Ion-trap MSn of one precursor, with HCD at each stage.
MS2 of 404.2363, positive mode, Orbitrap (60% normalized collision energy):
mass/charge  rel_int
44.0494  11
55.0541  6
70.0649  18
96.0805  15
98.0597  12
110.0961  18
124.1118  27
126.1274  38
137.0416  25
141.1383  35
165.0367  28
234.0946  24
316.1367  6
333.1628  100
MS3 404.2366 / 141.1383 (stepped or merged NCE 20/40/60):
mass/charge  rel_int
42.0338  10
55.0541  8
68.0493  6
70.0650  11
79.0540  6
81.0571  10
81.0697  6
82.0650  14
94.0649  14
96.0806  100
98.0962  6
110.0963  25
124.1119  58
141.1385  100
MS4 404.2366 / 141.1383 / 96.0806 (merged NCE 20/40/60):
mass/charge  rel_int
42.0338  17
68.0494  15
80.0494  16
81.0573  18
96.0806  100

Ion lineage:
C22H34N3O2S+, minus C14H17NO2S gives C8H17N2+, minus C2H7N gives C6H10N+
{"adduct": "[M+H]+", "formula": "C22H33N3O2S", "smiles": "CN1CCC(CCNC(=O)C2CCc3sc(C(=O)N4CCCC4)cc3C2)CC1"}
